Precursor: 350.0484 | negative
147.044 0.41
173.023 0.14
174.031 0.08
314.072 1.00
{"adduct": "[M+Cl]-", "neutral_mass": "315.0790", "candidate_formulas": "C14H13N5O2S (0.0 ppm), C9H16F2N3O5P (-1.8 ppm), C11H20ClFNO4P (-4.0 ppm); 28 CHNOPSFCl formulas within 5 ppm", "formula": "C14H13N5O2S", "smiles": "COc1cc(NC(=O)Cc2cccs2)cc(-n2cnnn2)c1", "name": "N-[3-methoxy-5-(1H-tetraazol-1-yl)phenyl]-2-(2-thienyl)acetamide", "instrument": "Orbitrap ID-X", "collision_energy": "NCE 15/20/60 merged"}
